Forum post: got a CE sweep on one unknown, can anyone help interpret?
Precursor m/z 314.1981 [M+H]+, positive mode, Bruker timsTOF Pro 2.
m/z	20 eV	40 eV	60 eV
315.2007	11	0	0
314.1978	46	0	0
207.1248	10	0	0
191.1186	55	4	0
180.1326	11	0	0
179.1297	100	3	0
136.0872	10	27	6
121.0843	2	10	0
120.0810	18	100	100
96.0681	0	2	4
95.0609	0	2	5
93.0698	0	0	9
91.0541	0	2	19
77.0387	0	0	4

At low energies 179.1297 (C9H15N4+) dominates the spectrum; 120.0810 (C8H10N+) does so at high energies.
Formula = C17H23N5O
Smiles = Cc1ccc(NC(=O)CN(C)Cc2nc(C3CC3)nn2C)cc1
